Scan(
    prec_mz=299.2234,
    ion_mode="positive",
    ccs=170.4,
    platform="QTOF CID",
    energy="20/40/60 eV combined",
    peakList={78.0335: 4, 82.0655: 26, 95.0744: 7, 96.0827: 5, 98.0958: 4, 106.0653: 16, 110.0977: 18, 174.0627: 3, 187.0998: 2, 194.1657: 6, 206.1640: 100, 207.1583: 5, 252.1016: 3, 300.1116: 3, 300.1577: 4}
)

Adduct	[M+H]+
Formula	C18H26N4
Smiles	C(Cc1ccncc1)N1CCCCC1Cn1nc(C)cc1C
Name	4-(2-{2-[(3,5-dimethyl-1H-pyrazol-1-yl)methyl]piperidin-1-yl}ethyl)pyridine
